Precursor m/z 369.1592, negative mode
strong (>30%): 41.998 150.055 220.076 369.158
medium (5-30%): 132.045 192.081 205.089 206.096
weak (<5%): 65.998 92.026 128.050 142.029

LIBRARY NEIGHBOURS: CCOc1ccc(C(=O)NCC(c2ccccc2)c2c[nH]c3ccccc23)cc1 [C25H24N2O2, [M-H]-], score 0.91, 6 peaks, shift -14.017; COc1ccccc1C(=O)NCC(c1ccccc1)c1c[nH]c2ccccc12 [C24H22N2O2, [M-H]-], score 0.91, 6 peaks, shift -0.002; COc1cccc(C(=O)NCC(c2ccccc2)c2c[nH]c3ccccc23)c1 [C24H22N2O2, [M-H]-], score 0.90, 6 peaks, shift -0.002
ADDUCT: [M-H]-
NEUTRAL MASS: 370.1681
FORMULA: C24H22N2O2
FRAGMENTS: 220.076 C15H10NO-; 150.055 C8H8NO2-; 41.998 CNO-
CLASS: Organoheterocyclic compounds / Indoles and derivatives
GROUPS: amide, methoxy, benzene ring, indole
SMILES: O=C(NCC(c1ccccc1)c1c[nH]c2ccccc12)c1ccc(OC)cc1
INSTRUMENT: Orbitrap ID-X, MSn scans merged into one pseudo-MS2
COLLISION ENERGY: NCE 20/30/40/60 merged
